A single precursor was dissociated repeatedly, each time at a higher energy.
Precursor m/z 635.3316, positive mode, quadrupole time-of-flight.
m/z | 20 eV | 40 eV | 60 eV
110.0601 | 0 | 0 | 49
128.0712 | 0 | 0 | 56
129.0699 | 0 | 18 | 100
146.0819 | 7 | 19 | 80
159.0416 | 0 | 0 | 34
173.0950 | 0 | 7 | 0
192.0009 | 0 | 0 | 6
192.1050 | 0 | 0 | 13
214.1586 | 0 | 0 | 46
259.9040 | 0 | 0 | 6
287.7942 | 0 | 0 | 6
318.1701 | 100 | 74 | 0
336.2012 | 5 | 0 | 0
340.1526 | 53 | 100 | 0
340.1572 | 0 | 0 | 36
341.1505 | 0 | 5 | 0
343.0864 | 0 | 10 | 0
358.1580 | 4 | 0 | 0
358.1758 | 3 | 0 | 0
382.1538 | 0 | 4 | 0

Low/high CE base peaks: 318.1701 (C18H24NO4+) / 129.0699 (C10H9+).
ADDUCT	[2M+H]+
FRAGMENTS	318.1701 C18H24NO4+; 214.1586 C15H20N+; 146.0819 C6H12NO3+; 129.0699 C10H9+; 128.0712 C6H10NO2+; 110.0601 C6H8NO+
FORMULA	C18H23NO4
SMILES	O=C(O)CC1CN(C(=O)CC2CCc3ccccc3C2)CCO1
